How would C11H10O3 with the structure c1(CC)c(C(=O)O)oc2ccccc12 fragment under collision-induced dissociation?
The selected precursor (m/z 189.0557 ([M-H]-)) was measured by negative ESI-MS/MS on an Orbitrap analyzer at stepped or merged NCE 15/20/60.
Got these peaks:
+++ > 30 %: m/z 145.065 [C10H9O-]
++ 5–30 %: m/z 117.070 [C9H9-], 189.055 [C11H9O3-], 101.039 [C8H5-]
